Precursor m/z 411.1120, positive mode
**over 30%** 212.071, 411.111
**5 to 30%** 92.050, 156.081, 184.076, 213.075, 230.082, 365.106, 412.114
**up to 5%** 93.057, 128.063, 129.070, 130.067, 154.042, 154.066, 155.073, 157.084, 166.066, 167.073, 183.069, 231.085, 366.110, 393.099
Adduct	[M+H]+
Candidate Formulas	C19H20ClFN2O5 (+0.6 ppm), C22H19ClN2O4 (+3.4 ppm), C17H25ClFO6P (-3.4 ppm), C14H21Cl2F5N4 (-3.9 ppm), C16H18N4O9 (-6.5 ppm); 223 CHNOPSFCl formulas within 10 ppm
Formula	C22H19ClN2O4
Precursor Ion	C22H20ClN2O4+
Fragments	365.106 C21H18ClN2O2+; 212.071 C13H10NO2+; 184.076 C12H10NO+; 156.081 C11H10N+; 154.066 C11H8N+; 92.050 C6H6N+
Groups	carboxylic acid; amide; benzene ring; pyridine; aryl chloride
Smiles	O=C(NC(Cc1ccccc1Cl)C(=O)O)c1cccc(OCc2cccnc2)c1
Instrument	Bruker timsTOF Pro 2
Collision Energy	20/40/60 eV combined
Ccs	187.8
